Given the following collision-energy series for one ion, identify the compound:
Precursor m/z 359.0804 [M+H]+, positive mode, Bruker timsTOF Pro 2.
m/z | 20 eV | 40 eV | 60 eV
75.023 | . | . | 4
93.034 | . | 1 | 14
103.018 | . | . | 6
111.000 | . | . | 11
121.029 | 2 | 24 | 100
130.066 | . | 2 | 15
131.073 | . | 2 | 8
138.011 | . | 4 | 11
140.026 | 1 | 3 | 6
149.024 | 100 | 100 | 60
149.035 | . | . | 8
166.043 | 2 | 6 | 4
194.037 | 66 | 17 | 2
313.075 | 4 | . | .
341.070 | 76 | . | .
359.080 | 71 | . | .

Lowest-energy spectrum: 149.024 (C8H5O3+) on top. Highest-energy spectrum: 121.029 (C7H5O2+) on top.
- Assign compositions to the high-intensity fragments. 341.070 C18H14ClN2O3+; 194.037 C10H9ClNO+; 149.024 C8H5O3+; 138.011 C7H5ClN+; 130.066 C9H8N+; 121.029 C7H5O2+; 111.000 C6H4Cl+; 93.034 C6H5O+
- Chemical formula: C18H15ClN2O4
- Propose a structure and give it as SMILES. O=C(NC1CCN(c2cccc(Cl)c2)C1=O)c1cccc(C(=O)O)c1
